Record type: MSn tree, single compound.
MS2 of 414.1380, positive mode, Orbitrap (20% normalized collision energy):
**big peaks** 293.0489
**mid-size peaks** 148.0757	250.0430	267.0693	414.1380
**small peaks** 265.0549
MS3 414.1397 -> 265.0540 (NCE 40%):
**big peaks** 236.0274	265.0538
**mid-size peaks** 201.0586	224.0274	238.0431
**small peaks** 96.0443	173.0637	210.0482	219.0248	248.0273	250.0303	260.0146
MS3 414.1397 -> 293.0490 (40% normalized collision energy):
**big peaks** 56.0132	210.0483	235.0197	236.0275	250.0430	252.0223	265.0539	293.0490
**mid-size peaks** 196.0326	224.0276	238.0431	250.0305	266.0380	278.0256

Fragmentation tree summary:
C22H22ClFN3O2+ -(C9H11NO)-> C13H11ClFN2O+
C22H22ClFN3O2+ -(C8H11N)-> C14H11ClFN2O2+
{"adduct": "[M+H]+", "formula": "C22H21ClFN3O2", "smiles": "c1(C)ccc(C)c(NC(=O)N2CCc3c(c(=O)c4ccc(Cl)c(F)c4n3C)C2)c1"}
